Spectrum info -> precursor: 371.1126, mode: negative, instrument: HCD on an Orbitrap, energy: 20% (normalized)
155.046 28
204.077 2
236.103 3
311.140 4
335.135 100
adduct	[M+Cl]-
candidate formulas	C13H22F2N4O2S (+0.1 ppm), C15H20N4O5 (-0.5 ppm), C14H26FN2O2PS (-1.4 ppm), C21H18F2N2 (-1.8 ppm), C10H20F4N4O4 (+3.4 ppm); 24 CHNOPSFCl formulas within 5 ppm
formula	C15H20N4O5
rdbe	8
smiles	C(=O)(CNC(=O)CNC(C)=O)Nc1cc(C(=O)NC)ccc1OC
